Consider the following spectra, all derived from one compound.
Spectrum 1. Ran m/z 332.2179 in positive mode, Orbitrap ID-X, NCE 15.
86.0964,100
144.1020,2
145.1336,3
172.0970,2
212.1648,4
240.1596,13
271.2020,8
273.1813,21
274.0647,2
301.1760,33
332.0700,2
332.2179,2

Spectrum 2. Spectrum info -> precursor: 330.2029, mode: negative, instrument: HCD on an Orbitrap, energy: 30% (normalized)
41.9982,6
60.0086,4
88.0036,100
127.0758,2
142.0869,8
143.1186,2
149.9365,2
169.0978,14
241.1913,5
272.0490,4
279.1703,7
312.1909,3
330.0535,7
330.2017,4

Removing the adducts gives 331.2106 from 332.2179 as [M+H]+; 331.2102 from 330.2029 as [M-H]-.
formula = C15H29N3O5
fragments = from the [M-H]- precursor, 279.1703 C15H23N2O3-; 169.0978 C8H13N2O2-; 142.0869 C7H12NO2-; 88.0036 C2H2NO3-; 41.9982 CNO-
smiles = CNC(=O)C(NC(=O)C(CC(C)C)C(O)C(=O)NO)C(C)(C)C
name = Marimastat
